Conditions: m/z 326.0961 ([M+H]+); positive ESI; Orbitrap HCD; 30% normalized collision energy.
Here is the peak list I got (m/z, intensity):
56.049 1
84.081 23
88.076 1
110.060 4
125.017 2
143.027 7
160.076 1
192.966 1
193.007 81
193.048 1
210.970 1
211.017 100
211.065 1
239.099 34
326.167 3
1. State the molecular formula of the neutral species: C17H15N3O2S
2. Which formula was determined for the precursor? C17H16N3O2S+
3. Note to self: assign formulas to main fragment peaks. 193.007 C8H5N2O2S+
